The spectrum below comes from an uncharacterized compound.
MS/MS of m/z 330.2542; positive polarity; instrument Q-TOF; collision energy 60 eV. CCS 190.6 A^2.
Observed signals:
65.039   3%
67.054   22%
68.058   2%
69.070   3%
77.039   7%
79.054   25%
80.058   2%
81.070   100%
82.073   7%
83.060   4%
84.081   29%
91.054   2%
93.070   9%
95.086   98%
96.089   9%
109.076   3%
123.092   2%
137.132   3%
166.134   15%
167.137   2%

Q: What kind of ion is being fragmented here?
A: [M+H]+
Q: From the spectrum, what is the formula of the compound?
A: C20H31N3O
Q: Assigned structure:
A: Cn1nccc1C1CCN(C(=O)C2CCC3CCCCC3C2)CC1
